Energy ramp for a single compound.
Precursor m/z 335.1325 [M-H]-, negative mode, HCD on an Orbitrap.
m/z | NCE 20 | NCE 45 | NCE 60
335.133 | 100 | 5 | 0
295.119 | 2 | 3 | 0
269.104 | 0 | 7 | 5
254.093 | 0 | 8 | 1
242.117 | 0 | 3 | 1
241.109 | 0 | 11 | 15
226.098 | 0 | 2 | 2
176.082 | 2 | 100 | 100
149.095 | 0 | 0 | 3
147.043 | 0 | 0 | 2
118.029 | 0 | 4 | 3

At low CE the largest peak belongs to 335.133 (C16H17F2N4O2-); by high CE, 176.082 (C9H10N3O-) is largest.
Product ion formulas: 241.109 C13H13N4O-, 176.082 C9H10N3O-. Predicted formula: C16H18F2N4O2. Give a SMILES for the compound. FC(F)COc1ccc(C(=O)Nc2cc(C3CCCC3)[nH]n2)cn1.
